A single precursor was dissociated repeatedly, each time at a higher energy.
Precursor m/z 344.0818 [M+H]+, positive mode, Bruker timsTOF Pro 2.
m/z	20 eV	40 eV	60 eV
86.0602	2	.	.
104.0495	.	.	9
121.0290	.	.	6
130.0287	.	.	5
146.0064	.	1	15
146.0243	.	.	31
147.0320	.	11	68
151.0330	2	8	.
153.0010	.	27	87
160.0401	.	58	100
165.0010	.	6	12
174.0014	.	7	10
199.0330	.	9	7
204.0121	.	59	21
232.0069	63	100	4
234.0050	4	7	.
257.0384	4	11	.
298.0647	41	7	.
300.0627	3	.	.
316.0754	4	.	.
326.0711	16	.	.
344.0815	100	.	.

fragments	326.0711 C15H12N5O2S+; 232.0069 C11H6NO3S+; 204.0121 C10H6NO2S+; 146.0064 C8H4NS+
formula	C15H13N5O3S
smiles	c1(NC(=O)c2csc(-c3ccc4c(c3)OCO4)n2)nnn(C)c1C
